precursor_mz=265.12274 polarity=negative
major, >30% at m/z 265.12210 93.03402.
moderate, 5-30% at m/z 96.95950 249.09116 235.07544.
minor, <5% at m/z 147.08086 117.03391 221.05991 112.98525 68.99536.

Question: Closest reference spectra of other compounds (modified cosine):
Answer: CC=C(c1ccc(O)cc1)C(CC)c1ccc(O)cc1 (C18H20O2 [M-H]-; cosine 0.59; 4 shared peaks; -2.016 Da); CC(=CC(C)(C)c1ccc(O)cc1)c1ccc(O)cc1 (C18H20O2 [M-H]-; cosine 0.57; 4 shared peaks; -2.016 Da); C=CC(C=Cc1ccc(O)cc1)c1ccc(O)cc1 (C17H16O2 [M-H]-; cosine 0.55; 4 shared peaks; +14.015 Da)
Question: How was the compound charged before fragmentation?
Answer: [M-H]-
Question: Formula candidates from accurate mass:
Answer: C8H16F2N6O2 (-1.0 ppm), C13H18F4O (+2.4 ppm), C18H18O2 (-2.5 ppm), C9H20FN4O2P (-2.9 ppm); 8 CHNOPSFCl formulas within 5 ppm
Question: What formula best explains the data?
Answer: C18H18O2
Question: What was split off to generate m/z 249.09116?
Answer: CH4
Question: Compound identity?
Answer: dienestrol
Question: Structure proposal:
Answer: CC=C(C(=CC)c1ccc(O)cc1)c1ccc(O)cc1
Question: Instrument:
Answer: Orbitrap ID-X
Question: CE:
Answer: stepped or merged NCE 20/45/60
